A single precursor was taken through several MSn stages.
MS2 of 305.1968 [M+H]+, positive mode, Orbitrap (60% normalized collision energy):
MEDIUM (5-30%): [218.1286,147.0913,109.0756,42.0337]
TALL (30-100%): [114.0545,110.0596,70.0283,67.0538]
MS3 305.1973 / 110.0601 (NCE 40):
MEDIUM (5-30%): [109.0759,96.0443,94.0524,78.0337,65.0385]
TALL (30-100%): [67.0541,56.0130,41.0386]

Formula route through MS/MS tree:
C16H25N4O2+, minus C10H17N3O gives C6H8NO+
What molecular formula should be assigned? C16H24N4O2
Any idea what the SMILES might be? CN(c1ccccn1)C1CCN(C(=O)N2CCOCC2)CC1
